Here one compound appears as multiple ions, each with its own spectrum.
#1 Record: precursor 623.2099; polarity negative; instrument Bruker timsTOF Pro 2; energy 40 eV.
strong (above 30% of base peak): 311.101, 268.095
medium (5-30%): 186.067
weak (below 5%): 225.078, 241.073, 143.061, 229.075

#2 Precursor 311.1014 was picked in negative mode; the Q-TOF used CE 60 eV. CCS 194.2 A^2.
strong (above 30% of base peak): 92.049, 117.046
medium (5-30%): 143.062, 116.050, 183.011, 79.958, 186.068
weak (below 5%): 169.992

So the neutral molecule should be 312.1086 from 623.2099 as [2M-H]-; 312.1087 from 311.1014 as [M-H]-.
{"formula": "C13H12N8O2", "fragments": "from the [2M-H]- precursor, 311.101 C13H11N8O2-; 268.095 C12H10N7O-; 241.073 C12H9N4O2-; 225.078 C12H9N4O-; 186.067 C10H8N3O-", "smiles": "NC(=O)c1cc(C(=O)NCc2nnn[nH]2)nn1-c1ccccc1"}
